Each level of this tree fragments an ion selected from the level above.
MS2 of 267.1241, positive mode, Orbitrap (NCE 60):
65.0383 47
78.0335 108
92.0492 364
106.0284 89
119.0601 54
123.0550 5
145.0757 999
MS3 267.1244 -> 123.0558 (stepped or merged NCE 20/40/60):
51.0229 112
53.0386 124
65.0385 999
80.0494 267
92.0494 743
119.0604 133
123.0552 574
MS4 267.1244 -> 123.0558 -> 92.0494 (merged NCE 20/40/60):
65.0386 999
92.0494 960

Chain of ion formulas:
C15H15N4O+ -(C9H8N2)-> C6H7N2O+ -(HNO)-> C6H6N+
adduct: [M+H]+
formula: C15H14N4O
smiles: CC(NC(=O)c1cccnc1)c1nc2ccccc2[nH]1
